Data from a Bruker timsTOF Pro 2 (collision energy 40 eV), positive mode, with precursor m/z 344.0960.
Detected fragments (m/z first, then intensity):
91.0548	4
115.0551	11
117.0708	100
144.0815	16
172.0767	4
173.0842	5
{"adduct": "[M+H]+", "formula": "C18H17NO4S", "smiles": "COc1cccc(S(=O)(=O)Cc2coc(-c3ccc(C)cc3)n2)c1", "name": "4-[(3-methoxybenzenesulfonyl)methyl]-2-(4-methylphenyl)-1,3-oxazole"}
